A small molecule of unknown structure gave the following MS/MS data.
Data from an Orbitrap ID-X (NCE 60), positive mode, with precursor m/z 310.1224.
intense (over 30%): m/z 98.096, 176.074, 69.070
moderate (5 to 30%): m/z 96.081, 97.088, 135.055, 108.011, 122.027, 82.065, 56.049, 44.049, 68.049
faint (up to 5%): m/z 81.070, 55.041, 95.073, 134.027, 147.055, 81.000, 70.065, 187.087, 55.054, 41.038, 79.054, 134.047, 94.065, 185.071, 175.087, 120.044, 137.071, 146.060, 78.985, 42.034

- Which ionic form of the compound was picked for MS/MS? [M+H]+
- Give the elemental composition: C14H19N3O3S
- Structure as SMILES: CS(=O)(=O)N1CCC(CNc2nc3ccccc3o2)CC1
